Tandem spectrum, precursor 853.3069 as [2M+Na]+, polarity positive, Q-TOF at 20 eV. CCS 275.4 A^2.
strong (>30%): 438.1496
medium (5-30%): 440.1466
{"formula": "C18H29N3O4S2"}
